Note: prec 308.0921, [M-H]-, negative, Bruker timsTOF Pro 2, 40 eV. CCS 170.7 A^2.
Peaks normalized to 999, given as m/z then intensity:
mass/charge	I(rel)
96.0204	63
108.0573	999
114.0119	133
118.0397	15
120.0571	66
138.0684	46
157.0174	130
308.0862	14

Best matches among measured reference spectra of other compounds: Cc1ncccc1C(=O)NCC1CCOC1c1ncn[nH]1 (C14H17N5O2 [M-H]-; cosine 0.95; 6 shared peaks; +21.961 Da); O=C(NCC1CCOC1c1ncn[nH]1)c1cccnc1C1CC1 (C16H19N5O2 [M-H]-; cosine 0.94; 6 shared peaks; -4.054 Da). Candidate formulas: C13H16ClN5O2 (+0.4 ppm), C11H20NO7P (+5.3 ppm), C8H18F3N3O4S (+7.7 ppm), C16H20FNS2 (-8.9 ppm); 48 CHNOPSFCl formulas within 10 ppm. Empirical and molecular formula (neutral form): C13H16ClN5O2. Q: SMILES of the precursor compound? Cn1cc(Cl)cc1C(=O)NCC1CCOC1c1ncn[nH]1.
